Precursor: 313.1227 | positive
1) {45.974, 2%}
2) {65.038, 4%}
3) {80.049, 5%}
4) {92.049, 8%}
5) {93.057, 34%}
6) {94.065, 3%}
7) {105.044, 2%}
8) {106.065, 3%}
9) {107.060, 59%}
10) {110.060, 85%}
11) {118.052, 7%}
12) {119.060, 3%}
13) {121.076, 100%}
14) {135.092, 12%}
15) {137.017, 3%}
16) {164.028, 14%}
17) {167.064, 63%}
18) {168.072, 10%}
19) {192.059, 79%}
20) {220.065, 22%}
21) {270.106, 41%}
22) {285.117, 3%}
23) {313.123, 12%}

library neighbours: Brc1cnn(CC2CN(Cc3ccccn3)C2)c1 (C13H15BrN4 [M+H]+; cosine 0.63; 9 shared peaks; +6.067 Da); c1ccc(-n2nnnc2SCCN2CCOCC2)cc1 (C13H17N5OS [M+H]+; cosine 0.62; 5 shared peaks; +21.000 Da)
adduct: [M+H]+
formula: C15H16N6S
precursor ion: C15H17N6S+
smiles: c1ccc(-n2nnnc2SCCNCc2ccccn2)cc1
instrument: Orbitrap ID-X
collision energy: NCE 15/20/30/60 merged
